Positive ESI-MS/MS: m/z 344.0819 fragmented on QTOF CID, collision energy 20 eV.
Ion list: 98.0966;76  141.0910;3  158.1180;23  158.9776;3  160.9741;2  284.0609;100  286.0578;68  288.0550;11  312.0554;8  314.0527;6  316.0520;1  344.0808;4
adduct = [M+H]+
neutral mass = 343.0742
precursor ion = C16H20Cl2NO3+
fragments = 284.0609 C14H16Cl2NO+; 158.1180 C8H16NO2+; 98.0966 C6H12N+
formula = C16H19Cl2NO3
rdbe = 7
groups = ester, amide, methoxy, benzene ring, aryl chloride
smiles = COC(=O)C1(NC(=O)Cc2ccc(Cl)c(Cl)c2)CCCCC1
name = methyl 1-[2-(3,4-dichlorophenyl)acetamido]cyclohexane-1-carboxylate
